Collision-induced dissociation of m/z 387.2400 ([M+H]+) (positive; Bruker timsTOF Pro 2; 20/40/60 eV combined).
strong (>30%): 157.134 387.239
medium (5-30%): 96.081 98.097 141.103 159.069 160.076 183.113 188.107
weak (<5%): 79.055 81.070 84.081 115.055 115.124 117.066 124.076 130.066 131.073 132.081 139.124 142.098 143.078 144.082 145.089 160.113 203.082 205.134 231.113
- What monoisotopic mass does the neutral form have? 386.2318
- PRECURSOR_FORMULA: C21H31N4O3+
- Key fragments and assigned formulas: 188.107 C12H14NO+; 157.134 C8H17N2O+; 98.097 C6H12N+
- What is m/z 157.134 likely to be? C8H17N2O+
- Anyone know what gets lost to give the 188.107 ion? C9H17N3O2
- Determine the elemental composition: C21H30N4O3
- Rings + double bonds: 9
- Present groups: amide; urea; benzene ring; indole; piperidine
- Give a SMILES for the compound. CCOc1cccc2[nH]cc(CCNC(=O)N3CCCC(CNC(C)=O)C3)c12
